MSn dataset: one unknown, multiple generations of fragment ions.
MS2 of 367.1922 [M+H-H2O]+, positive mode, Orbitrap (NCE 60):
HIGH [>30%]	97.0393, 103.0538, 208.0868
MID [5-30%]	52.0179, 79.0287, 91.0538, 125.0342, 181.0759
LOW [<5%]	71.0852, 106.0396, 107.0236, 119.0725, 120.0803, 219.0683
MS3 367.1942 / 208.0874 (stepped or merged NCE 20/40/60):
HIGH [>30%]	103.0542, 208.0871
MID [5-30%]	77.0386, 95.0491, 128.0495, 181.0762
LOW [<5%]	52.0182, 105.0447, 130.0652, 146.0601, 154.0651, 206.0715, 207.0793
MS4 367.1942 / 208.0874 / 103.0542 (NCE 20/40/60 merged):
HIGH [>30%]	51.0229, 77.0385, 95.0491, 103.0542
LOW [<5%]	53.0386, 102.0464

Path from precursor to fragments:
C19H24BN4O3+, minus C6H14BNO3 gives C13H10N3+, minus C5H3N3 gives C8H7+
Formula	C19H25BN4O4
Name	Bortezomib
Smiles	CC(C)CC(NC(=O)C(Cc1ccccc1)NC(=O)c1cnccn1)B(O)O
